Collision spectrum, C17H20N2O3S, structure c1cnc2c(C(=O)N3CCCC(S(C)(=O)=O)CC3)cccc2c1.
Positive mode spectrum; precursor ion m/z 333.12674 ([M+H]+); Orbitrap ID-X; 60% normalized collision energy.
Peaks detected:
mz_array = np.array([156.04427,174.05505,128.04939,146.05998])
intensity_array = np.array([100,49,47,25])
